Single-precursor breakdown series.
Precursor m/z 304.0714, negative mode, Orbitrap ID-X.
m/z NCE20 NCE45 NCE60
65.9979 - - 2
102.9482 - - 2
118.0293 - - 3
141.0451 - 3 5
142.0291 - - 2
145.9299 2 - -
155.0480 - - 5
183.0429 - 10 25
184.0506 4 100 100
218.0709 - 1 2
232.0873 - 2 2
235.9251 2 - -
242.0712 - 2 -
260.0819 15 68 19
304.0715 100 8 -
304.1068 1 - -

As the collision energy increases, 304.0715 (C17H10N3O3-) gives way to 184.0506 (C10H6N3O-) as the dominant ion.
Q: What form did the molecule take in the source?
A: [M-H]-
Q: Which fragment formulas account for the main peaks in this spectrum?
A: 260.0819 C16H10N3O-; 184.0506 C10H6N3O-; 183.0429 C10H5N3O-
Q: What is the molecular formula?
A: C17H11N3O3
Q: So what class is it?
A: Benzoic acids and derivatives
Q: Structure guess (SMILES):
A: O=C(O)c1cccc(Nc2ncnc3c2oc2ccccc23)c1
Q: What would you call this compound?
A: 3-([1]benzofuro[3,2-d]pyrimidin-4-ylamino)benzoic acid
